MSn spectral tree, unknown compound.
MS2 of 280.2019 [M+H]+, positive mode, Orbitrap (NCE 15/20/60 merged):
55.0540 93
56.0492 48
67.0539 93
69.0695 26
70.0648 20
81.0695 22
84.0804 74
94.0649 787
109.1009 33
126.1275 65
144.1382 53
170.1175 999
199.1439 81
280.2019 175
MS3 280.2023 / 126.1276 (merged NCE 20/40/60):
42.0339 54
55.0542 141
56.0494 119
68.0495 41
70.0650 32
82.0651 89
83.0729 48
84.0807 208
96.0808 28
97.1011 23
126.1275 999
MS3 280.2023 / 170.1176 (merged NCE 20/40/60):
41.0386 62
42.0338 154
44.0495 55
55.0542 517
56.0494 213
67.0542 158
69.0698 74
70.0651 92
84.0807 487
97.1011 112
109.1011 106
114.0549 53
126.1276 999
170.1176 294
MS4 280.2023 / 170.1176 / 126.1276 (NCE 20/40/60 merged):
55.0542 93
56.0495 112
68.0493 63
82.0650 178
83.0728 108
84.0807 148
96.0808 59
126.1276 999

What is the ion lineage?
C15H26N3O2+, minus C7H10N2O2 gives C8H16N+
C15H26N3O2+, minus C6H10N2 gives C9H16NO2+, minus CO2 gives C8H16N+
{"formula": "C15H25N3O2", "smiles": "CCC1(CO)CCN(C(=O)NCc2cccn2C)CC1"}
